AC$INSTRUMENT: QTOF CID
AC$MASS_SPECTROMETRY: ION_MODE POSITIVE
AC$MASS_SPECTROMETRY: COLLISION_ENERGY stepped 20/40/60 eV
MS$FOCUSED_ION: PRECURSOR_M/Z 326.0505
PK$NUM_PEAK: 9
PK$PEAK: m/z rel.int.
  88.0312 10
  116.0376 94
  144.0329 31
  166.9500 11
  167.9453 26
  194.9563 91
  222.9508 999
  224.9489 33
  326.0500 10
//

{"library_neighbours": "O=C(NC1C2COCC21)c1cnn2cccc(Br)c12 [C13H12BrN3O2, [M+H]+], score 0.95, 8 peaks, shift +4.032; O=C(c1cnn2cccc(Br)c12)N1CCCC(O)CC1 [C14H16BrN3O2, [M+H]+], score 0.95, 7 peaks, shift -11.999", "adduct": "[M+H]+", "neutral_mass": "325.0426", "formula": "C13H16BrN3O2", "precursor_ion": "C13H17BrN3O2+", "name": "4-bromo-N-(2-hydroxy-3-methylbutyl)pyrazolo[1,5-a]pyridine-3-carboxamide", "smiles": "c1nn2cccc(Br)c2c1C(=O)NCC(O)C(C)C"}
